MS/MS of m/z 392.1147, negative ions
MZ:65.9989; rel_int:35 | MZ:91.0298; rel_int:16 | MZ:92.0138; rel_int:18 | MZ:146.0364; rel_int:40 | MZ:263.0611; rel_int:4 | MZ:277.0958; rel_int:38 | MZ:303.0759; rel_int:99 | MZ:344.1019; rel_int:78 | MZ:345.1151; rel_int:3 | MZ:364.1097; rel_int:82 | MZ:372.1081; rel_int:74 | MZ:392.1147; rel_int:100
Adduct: [M-H]-
Formula: C18H15F4N5O
Precursor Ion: C18H14F4N5O-
Fragments: 372.1081 C18H13F3N5O-
Name: 4-fluoro-1-{1H-[1,2,3]triazolo[4,5-b]pyridine-5-carbonyl}-4-[2-(trifluoromethyl)phenyl]piperidine
Smiles: O=C(c1ccc2[nH]nnc2n1)N1CCC(F)(c2ccccc2C(F)(F)F)CC1
Instrument: Bruker timsTOF Pro 2
Collision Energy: 40 eV
Ccs: 188.4
